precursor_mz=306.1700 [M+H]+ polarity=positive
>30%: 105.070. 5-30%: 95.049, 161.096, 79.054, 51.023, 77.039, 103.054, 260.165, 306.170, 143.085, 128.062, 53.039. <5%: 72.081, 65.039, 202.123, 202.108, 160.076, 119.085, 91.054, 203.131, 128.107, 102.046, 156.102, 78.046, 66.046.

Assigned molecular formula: C17H23NO4. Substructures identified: carboxylic acid; amide; benzene ring. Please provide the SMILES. c1cc(C)ccc1CN(CCC)C(=O)C1CCC(C(=O)O)O1. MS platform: Orbitrap ID-X, MSn scans merged into one pseudo-MS2. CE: merged NCE 20/30/40/60.
